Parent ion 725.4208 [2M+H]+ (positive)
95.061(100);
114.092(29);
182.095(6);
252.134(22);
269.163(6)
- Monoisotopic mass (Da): 362.2066
- Determine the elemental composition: C17H26N6O3
- Deduced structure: Cc1n[nH]cc1CNC(=O)NC(c1nc(C(C)C)no1)C1CCOCC1
- Which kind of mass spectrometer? Bruker timsTOF Pro 2
- Collision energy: 60 eV
- Collision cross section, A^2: 267.7
